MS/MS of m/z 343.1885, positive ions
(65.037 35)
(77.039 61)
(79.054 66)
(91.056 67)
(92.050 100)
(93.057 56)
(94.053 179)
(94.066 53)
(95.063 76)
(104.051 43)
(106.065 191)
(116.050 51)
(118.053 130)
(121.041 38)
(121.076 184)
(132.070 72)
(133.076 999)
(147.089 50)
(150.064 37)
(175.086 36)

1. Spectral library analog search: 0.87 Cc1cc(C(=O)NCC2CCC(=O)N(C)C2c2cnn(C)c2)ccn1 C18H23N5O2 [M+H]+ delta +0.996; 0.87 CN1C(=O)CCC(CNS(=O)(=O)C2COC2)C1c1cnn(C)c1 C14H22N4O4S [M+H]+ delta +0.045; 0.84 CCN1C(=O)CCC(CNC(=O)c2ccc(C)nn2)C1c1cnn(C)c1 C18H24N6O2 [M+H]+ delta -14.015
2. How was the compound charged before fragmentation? [M+H]+
3. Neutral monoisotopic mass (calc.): 342.1804
4. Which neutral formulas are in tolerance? C14H31FN2O2S2 (+0.4 ppm), C17H22N6O2 (+2.3 ppm), C12H20F2N10 (-8.3 ppm), C17H24F6 (+8.8 ppm); 46 CHNOPSFCl formulas within 10 ppm
5. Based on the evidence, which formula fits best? C17H22N6O2
6. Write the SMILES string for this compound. Cc1cc(C(=O)NCC2CCC(=O)N(C)C2c2cnn(C)c2)cnn1
7. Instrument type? Bruker timsTOF Pro 2
8. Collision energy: 60 eV
9. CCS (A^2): 185.1
